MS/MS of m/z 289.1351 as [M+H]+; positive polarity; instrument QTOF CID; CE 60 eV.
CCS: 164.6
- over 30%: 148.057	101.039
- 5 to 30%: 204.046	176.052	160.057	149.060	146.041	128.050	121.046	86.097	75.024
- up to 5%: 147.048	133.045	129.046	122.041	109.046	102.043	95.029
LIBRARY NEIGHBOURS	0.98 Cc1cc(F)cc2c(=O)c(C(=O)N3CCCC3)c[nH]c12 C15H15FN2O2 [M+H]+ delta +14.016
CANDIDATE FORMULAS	C9H17FN8S (-0.9 ppm), C7H19F2N6O2P (+1.1 ppm), C16H17FN2O2 (+1.4 ppm), C10H19F3N2O4 (-6.5 ppm), C8H22ClFN6S (-7.3 ppm); 27 CHNOPSFCl formulas within 10 ppm
FORMULA	C16H17FN2O2
FRAGMENTS	204.046 C11H7FNO2+; 176.052 C10H7FNO+; 160.057 C10H7FN+; 148.057 C9H7FN+; 86.097 C5H12N+
SMILES	Cc1cc(F)cc2c(=O)c(C(=O)N3CCCCC3)c[nH]c12
NAME	6-fluoro-8-methyl-3-(piperidine-1-carbonyl)-1,4-dihydroquinolin-4-one
